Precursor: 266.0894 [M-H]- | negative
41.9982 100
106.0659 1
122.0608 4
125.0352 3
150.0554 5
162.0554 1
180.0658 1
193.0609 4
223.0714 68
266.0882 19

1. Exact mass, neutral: 267.0968
2. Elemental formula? C10H13N5O4
3. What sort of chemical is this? Nucleosides, nucleotides, and analogues > Pyrimidine nucleosides > Pyrimidine 2,3-dideoxyribonucleosides
4. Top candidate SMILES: Cc1cn(C2CC(N=[N+]=[N-])C(CO)O2)c(=O)[nH]c1=O
5. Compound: zidovudine [azt]
6. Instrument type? Orbitrap ID-X, MSn scans merged into one pseudo-MS2
7. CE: merged NCE 15/20/40/60
